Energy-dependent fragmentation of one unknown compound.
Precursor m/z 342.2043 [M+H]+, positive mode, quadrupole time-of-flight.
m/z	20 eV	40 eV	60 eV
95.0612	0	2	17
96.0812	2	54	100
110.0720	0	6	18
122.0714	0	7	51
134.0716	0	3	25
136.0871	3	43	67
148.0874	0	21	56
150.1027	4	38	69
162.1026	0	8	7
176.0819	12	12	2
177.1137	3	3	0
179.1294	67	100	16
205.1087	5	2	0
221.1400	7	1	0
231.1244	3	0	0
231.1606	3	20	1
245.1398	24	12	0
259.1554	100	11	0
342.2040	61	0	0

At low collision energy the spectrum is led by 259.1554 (C14H19N4O+); at high energy, 96.0812 (C6H10N+) takes over.
{"fragments": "259.1554 C14H19N4O+; 245.1398 C13H17N4O+; 231.1606 C13H19N4+; 179.1294 C9H15N4+; 176.0819 C9H10N3O+; 150.1027 C8H12N3+; 148.0874 C8H10N3+; 136.0871 C7H10N3+", "formula": "C17H23N7O", "smiles": "Cc1nc(C2CCCCN2Cc2cc(-c3cnn(C)c3C)no2)n[nH]1"}
